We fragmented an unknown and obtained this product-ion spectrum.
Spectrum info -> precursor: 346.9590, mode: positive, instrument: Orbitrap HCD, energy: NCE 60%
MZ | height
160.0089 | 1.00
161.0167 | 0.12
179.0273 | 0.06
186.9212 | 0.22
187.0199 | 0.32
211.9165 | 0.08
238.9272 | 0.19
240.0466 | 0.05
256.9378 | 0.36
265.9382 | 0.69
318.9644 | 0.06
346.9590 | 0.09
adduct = [M+H]+
formula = C13H7BrN4OS
smiles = Brc1ccc(-c2ccnc3nc(-c4ccco4)nn23)s1
